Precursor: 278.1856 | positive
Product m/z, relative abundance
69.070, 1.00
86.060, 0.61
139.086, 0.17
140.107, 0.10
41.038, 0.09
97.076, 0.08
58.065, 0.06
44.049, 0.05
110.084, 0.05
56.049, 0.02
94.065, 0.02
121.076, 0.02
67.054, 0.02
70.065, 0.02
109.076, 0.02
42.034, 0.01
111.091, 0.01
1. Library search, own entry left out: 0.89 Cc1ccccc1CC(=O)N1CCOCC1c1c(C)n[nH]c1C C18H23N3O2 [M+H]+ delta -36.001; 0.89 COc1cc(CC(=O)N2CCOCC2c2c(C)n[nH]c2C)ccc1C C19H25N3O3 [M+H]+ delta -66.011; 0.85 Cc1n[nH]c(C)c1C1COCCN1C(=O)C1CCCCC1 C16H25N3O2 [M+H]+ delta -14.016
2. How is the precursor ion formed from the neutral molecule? [M+H]+
3. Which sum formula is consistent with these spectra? C15H23N3O2
4. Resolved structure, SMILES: Cc1n[nH]c(C)c1C1COCCN1C(=O)C1CCCC1
5. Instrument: Orbitrap ID-X
6. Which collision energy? NCE 60
